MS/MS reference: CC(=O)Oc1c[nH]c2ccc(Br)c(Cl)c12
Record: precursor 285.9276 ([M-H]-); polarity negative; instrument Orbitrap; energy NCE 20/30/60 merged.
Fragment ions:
msms = [(78.9186, 999, "Br-"), (242.9088, 426, "C8H3BrClNO-"), (243.9167, 190, "C8H4BrClNO-"), (285.9269, 524, "C10H6BrClNO2-")]
